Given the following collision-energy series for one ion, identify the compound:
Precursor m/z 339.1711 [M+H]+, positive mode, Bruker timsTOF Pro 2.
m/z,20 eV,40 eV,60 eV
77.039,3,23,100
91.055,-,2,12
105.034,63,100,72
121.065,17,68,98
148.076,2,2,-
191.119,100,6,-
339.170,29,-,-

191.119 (C11H15N2O+) is most intense at low collision energy but is overtaken by 77.039 (C6H5+) at high collision energy.
Label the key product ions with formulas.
191.119 C11H15N2O+; 121.065 C8H9O+; 105.034 C7H5O+; 91.055 C7H7+; 77.039 C6H5+
Anyone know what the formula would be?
C20H22N2O3
Structure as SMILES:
COc1ccc(CC(=O)N2CCN(C(=O)c3ccccc3)CC2)cc1
